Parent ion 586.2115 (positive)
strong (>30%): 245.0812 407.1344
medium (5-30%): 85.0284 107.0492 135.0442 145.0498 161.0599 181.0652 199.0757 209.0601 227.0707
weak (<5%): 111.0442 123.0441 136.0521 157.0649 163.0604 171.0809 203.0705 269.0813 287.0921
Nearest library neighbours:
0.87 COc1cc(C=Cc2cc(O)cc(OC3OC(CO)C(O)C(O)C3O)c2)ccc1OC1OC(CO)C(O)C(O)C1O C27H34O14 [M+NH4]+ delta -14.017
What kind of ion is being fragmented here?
[M+NH4]+
Formulas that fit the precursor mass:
C26H32O14 (-2.7 ppm), C19H29ClF3N10O3P (-4.5 ppm), C15H30F6N6O8S (+4.7 ppm); 342 CHNOPSFCl formulas within 5 ppm
Neutral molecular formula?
C26H32O14
Interpreted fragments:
407.1344 C20H23O9+; 245.0812 C14H13O4+; 135.0442 C8H7O2+
Any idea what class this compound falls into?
Stilbene glycosides
NPClassifier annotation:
Shikimates and Phenylpropanoids; Stilbenoids
Which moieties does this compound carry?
phenol; alcohol; glycoside; benzene ring
Annotated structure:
Oc1cc(OC2OC(CO)C(O)C(O)C2O)ccc1C=Cc1cc(O)cc(OC2OC(CO)C(O)C(O)C2O)c1
Compound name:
Mulberroside A
Where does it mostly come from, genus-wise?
Morus
Which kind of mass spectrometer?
Orbitrap ID-X
CE:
stepped or merged NCE 15/20/60
